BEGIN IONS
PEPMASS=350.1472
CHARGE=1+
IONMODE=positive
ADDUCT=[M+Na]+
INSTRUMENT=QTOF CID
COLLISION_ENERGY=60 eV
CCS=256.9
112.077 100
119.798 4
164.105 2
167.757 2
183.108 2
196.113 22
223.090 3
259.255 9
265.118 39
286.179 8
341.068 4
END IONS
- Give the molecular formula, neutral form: C18H21N3O3
- Which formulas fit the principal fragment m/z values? 112.077 C6H10NO+
- Structure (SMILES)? c1cccc2ccc(C(=O)N3CCCC3(COC)C(=O)NC)nc12
